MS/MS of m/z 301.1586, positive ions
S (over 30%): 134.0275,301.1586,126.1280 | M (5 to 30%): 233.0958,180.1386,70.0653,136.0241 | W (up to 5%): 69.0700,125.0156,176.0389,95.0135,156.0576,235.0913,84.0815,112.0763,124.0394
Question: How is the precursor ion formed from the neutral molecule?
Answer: [M+H]+
Question: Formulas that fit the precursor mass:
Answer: C14H24N2O3S (+1.9 ppm), C10H24N2O8 (-6.5 ppm), C16H25ClO3 (+7.0 ppm); 28 CHNOPSFCl formulas within 10 ppm
Question: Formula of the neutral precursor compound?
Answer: C14H24N2O3S
Question: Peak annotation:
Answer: 233.0958 C9H17N2O3S+; 180.1386 C11H18NO+; 176.0389 C6H10NO3S+; 134.0275 C4H8NO2S+; 126.1280 C8H16N+; 70.0653 C4H8N+; 69.0700 C5H9+
Question: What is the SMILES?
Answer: CC(C1CC1)N(C(=O)CCN1CCCS1(=O)=O)C1CC1
Question: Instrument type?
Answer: Bruker timsTOF Pro 2
Question: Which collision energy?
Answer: stepped 20/40/60 eV
Question: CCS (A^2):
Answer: 161.8
